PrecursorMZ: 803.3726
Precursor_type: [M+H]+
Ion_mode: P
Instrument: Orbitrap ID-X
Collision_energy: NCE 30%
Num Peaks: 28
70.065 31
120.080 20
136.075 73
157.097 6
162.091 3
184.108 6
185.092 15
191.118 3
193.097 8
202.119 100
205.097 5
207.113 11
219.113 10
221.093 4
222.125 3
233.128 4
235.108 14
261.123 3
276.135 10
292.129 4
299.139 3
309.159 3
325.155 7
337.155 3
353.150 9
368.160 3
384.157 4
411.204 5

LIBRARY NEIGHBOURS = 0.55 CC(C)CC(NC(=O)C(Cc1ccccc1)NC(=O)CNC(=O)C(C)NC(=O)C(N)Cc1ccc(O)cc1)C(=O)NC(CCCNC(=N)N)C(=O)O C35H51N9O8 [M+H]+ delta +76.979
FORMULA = C40H50N8O10
DIAGNOSTIC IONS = 136.075 = tyrosine immonium; 120.080 = phenylalanine immonium; 70.065 = pyrrolinium (proline/pyrrolidine immonium)
CLASS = Carboxylic acids and derivatives / Amino acids, peptides, and analogues
NAME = Dermorphin
SMILES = CC(NC(=O)C(N)Cc1ccc(O)cc1)C(=O)NC(Cc1ccccc1)C(=O)NCC(=O)NC(Cc1ccc(O)cc1)C(=O)N1CCCC1C(=O)NC(CO)C(N)=O
REPORTED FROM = Agalychnis callidryas
